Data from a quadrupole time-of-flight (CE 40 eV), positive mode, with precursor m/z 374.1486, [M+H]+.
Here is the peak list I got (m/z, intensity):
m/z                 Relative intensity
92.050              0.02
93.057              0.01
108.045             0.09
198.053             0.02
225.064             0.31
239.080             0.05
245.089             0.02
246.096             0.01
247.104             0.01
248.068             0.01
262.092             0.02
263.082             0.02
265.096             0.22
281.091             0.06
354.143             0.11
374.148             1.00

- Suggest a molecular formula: C20H18F3N3O
- Propose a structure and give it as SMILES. FC(F)(F)c1ccc2c(N3CCC(OCc4ccncc4)C3)ccnc2c1
